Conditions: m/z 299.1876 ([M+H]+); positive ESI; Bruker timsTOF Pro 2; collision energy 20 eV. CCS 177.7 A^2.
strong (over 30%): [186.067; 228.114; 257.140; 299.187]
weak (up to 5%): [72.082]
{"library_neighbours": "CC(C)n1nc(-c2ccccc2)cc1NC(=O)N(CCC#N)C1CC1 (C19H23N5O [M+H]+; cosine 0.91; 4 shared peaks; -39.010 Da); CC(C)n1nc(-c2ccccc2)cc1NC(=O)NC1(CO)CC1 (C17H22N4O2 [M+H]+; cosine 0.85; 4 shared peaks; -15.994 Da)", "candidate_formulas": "C16H27ClN2O (-2.9 ppm), C17H22N4O (+3.2 ppm), C11H24F2N4O3 (-4.4 ppm), C17H30S2 (+4.8 ppm), C16H26O5 (+7.7 ppm); 16 CHNOPSFCl formulas within 10 ppm", "formula": "C17H22N4O", "fragments": "257.140 C14H17N4O+, 228.114 C13H14N3O+, 186.067 C10H8N3O+, 72.082 C4H10N+", "smiles": "N1(C(=O)Nc2cc(-c3ccccc3)nn2C(C)C)CCCC1"}
